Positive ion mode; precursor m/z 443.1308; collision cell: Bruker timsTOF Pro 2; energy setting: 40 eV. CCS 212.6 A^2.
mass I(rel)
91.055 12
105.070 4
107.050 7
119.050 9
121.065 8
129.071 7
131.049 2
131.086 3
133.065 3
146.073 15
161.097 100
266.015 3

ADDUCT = [M+H]+
CANDIDATE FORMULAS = C14H25Cl2FN8OS (+0.5 ppm), C22H23ClN4O2S (+1.1 ppm), C25H25ClFO2P (-6.7 ppm), C13H24Cl2F4N6O2 (-8.8 ppm); 297 CHNOPSFCl formulas within 10 ppm
FORMULA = C22H23ClN4O2S
PRECURSOR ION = C22H24ClN4O2S+
GROUPS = amide, methoxy, thioether, benzene ring, aryl chloride
SMILES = COc1ccc(C(NC(=O)CSc2nnc(-c3ccc(Cl)cc3)n2C)C2CC2)cc1
